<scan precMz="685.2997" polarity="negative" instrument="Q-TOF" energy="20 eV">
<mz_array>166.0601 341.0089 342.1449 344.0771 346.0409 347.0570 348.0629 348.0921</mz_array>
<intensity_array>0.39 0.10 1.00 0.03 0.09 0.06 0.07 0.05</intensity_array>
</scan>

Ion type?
[2M-H]-
State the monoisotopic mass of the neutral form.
343.1532
What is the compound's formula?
C18H21N3O4
